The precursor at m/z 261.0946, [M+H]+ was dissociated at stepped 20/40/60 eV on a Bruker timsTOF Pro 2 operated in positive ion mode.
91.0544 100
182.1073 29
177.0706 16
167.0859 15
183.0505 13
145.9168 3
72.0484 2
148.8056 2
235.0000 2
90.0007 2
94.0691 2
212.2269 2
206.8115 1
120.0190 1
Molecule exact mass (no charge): 260.0871
Which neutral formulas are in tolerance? C15H16O2S (+0.9 ppm), C6H17ClN4O5 (-5.5 ppm), C9H18F2O4S (-7.9 ppm); 24 CHNOPSFCl formulas within 10 ppm
From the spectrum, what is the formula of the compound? C15H16O2S
Can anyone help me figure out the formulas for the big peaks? 91.0544 C7H7+
Structure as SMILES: Cc1ccc(S(=O)(=O)Cc2ccccc2)c(C)c1
